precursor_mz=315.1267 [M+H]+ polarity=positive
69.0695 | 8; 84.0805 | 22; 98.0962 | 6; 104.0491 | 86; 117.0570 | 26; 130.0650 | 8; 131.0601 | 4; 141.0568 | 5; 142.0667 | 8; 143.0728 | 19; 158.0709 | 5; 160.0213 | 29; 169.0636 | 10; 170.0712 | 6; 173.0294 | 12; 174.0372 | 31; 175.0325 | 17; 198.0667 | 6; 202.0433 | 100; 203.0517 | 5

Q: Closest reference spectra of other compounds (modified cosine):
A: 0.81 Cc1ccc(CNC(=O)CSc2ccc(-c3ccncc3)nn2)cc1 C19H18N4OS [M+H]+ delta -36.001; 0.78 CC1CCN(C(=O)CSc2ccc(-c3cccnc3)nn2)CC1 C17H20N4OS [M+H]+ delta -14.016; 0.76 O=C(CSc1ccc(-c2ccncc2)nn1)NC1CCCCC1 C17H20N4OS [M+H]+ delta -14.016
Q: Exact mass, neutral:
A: 314.1201
Q: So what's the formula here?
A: C16H18N4OS
Q: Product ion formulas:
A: 202.0433 C10H8N3S+; 158.0709 C9H8N3+; 98.0962 C6H12N+; 84.0805 C5H10N+; 69.0695 C5H9+
Q: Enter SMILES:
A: O=C(CSc1ccc(-c2ccncc2)nn1)N1CCCCC1
Q: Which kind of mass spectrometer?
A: Orbitrap ID-X
Q: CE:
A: NCE 60%
